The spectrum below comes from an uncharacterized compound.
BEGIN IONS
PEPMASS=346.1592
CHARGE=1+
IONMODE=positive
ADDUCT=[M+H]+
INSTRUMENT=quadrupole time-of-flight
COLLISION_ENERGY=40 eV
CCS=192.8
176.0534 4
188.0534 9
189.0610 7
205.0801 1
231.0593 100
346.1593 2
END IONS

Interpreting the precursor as [M+H]+ gives M = 346.1592 - 1.0073, i.e. 345.1519 Da.
58 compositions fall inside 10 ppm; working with C18H23N3O2S (+2.4 ppm; RDBE 9).
Going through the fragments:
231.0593 C12H11N2OS+, loss of C6H13NO
189.0610 C11H11NS+, loss of C7H13N2O2
188.0534 C11H10NS+, loss of C7H14N2O2
176.0534 C10H10NS+, loss of C8H14N2O2
Substructure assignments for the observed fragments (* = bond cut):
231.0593 *C(=O)NCc1sc(-c2ccccc2)nc1C
189.0610 *Cc1sc(-c2ccccc2)nc1C
188.0534 *Cc1sc(-c2ccccc2)nc1C
176.0534 *c1sc(-c2ccccc2)nc1C
So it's N(C(=O)NCc1sc(-c2ccccc2)nc1C)C1CCC(O)CC1, which fits C18H23N3O2S.
Other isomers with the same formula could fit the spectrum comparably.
